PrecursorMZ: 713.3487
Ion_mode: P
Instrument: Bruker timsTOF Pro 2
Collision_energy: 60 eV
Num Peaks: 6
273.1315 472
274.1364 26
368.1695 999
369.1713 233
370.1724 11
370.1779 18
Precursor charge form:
[2M+Na]+
Assigned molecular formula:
C17H23N5O3
Peak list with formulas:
368.1695 C17H23N5NaO3+
